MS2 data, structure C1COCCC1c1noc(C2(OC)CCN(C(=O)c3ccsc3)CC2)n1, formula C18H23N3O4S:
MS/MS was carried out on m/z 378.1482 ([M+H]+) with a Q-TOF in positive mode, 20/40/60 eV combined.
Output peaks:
>30%: [110.990 [C5H3OS+]]
5-30%: [82.995 [C4H3S+]; 346.122 [C17H20N3O3S+]; 378.149 [C18H24N3O4S+]]
<5%: [112.986; 192.048 [C10H10NOS+]; 224.075 [C11H14NO2S+]]
